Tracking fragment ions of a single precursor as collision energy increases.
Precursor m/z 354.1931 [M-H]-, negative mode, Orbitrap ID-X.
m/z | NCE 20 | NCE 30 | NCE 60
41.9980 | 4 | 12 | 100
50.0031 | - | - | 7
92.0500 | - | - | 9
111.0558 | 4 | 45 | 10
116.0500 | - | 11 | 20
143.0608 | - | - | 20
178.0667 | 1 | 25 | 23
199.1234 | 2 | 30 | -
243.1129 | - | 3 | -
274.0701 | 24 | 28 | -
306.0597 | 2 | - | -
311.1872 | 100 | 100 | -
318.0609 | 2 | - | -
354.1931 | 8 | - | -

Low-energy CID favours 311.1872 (C18H23N4O-), whereas high-energy CID favours 41.9980 (CNO-).
1. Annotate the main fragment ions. 311.1872 C18H23N4O-, 199.1234 C13H15N2-, 143.0608 C9H7N2-, 111.0558 C5H7N2O-, 41.9980 CNO-
2. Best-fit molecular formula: C19H25N5O2
3. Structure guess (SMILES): CC(C)(C)c1nn(-c2ccccc2)cc1C(=O)NC1CCN(C(N)=O)C1
